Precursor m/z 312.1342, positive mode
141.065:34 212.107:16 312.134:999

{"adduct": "[M+H]+", "formula": "C17H17N3O3", "smiles": "Cc1ccc(C)c(Oc2ccc(CN3C(=O)CNC3=O)cn2)c1", "instrument": "Orbitrap ID-X", "collision_energy": "NCE 20"}
